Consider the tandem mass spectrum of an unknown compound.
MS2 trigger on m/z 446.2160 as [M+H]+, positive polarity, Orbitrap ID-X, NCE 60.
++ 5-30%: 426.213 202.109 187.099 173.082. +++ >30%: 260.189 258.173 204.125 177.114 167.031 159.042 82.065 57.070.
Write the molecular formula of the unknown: C23H26F3N5O
Report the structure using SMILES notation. CC(C)(C)c1ccc2nnc(C3CCN(C(=O)Cc4cccc(C(F)(F)F)c4)CC3)n2n1
